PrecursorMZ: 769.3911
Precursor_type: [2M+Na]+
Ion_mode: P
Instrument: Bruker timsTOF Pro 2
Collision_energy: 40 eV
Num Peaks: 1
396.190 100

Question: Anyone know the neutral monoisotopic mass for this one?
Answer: 373.2002
Question: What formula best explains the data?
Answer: C20H27N3O4
Question: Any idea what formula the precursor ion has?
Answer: C40H54N6NaO8+
